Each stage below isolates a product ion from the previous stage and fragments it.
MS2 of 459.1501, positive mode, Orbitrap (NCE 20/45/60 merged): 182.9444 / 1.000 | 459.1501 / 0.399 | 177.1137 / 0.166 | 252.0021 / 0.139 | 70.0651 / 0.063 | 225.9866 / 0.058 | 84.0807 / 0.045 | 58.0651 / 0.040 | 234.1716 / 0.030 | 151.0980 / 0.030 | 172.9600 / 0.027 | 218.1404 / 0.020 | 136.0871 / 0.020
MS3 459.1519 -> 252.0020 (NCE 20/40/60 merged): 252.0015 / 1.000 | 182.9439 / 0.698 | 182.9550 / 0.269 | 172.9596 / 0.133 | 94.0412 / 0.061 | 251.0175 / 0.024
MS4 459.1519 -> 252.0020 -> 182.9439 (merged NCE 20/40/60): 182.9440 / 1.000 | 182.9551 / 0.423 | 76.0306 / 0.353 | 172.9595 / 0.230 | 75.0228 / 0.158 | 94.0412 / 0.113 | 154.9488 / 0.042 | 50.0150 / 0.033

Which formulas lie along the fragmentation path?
C21H28BrN6O+ -(C10H17N5)-> C11H11BrNO+ -(C4H7N)-> C7H4BrO+
1. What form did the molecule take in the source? [M+H]+
2. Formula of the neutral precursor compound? C21H27BrN6O
3. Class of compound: Diazinanes / Piperazines
4. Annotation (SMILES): Cc1cc(N2CCN(C)CC2)nc(N2CCN(C(=O)c3ccc(Br)cc3)CC2)n1
